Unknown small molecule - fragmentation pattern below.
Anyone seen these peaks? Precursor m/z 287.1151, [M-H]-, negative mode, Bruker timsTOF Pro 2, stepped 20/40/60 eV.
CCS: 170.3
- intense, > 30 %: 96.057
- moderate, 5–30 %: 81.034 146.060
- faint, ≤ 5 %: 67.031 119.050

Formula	C14H16N4O3
Smiles	Cn1ncc(CN2CCOc3ccccc3C2C(=O)O)n1
